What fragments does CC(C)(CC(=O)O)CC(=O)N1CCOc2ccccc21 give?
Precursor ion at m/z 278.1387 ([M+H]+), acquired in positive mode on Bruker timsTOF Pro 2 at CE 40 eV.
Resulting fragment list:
Large | 134.061
Medium | 232.134	162.055	136.076	120.045	106.066	83.049
Small | 176.071
